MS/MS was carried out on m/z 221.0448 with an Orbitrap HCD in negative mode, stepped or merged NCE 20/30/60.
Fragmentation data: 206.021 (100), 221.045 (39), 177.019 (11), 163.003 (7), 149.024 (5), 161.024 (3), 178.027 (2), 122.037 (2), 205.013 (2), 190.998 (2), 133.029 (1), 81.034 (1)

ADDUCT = [M-H]-
NEUTRAL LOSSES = CH3 (a methyl radical) to 206.021
FORMULA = C11H10O5
GROUPS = phenol; methoxy; benzene ring
NAME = Reticulol
SMILES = COc1c(O)cc2cc(C)oc(=O)c2c1O
REPORTED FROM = Streptomyces mobaraensis
